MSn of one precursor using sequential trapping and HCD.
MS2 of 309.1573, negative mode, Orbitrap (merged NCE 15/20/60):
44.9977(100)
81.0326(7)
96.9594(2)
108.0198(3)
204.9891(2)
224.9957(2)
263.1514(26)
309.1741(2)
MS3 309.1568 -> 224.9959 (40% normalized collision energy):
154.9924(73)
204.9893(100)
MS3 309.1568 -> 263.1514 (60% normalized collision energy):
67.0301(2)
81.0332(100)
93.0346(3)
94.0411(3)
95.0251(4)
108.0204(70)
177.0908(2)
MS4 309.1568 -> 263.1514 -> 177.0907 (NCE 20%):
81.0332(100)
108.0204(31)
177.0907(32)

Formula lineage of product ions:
C14H21N4O4- -(CH2O2)-> C13H19N4O2- -(C4H8NO)-> C9H11N3O-
{"adduct": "[M+HCOO]-", "formula": "C13H20N4O2", "smiles": "CN(C)C(=O)Cn1cc(NC(=O)C2CC2(C)C)cn1"}
